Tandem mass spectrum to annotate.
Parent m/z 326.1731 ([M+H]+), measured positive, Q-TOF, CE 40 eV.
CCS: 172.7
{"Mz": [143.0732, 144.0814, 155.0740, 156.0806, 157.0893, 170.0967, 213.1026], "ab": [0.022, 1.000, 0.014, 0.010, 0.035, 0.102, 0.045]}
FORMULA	C16H19N7O
SMILES	Cn1nnc(CNC(=O)N2CCCn3c(cc4ccccc43)C2)n1
NAME	N-[(2-methyl-2H-1,2,3,4-tetrazol-5-yl)methyl]-1H,2H,3H,4H,5H-[1,4]diazepino[1,2-a]indole-2-carboxamide
